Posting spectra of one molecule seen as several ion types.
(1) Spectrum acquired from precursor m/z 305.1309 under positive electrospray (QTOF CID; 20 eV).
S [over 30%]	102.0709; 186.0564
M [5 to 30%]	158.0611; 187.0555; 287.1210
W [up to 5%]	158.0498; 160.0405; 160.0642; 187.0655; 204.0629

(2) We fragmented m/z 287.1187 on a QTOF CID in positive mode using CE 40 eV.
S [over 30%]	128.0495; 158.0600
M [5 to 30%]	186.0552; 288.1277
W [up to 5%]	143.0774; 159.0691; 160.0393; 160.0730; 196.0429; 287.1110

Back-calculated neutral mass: 304.1236 from 305.1309 as [M+H]+; 304.1220 from 287.1187 as [M+H-H2O]+.
Formula	C16H17FN2O3
Fragments	from the [M+H-H2O]+ precursor, 186.0552 C11H8NO2+, 159.0691 C7H10FNO2+, 158.0600 C10H8NO+, 128.0495 C9H6N+
Smiles	O=C(Cn1ccc2ccccc2c1=O)N1CC(F)CC1CO
